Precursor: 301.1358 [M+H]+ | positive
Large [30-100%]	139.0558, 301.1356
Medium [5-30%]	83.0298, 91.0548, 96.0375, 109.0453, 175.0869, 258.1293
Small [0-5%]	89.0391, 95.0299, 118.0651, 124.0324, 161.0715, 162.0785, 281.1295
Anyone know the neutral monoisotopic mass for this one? 300.1274
Q: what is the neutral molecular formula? C17H17FN2O2
Can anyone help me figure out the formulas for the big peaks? 258.1293 C16H17FNO+, 175.0869 C10H11N2O+, 139.0558 C8H8FO+, 109.0453 C7H6F+, 96.0375 C6H5F+, 83.0298 C5H4F+
Name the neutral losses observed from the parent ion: CHNO (isocyanic acid) to 258.1293
Any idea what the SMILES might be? Fc1ccc(OC)cc1CNc1ccc2c(c1)C(=O)NCC2
Which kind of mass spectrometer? Bruker timsTOF Pro 2
Collision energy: 20/40/60 eV combined
CCS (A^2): 169.8
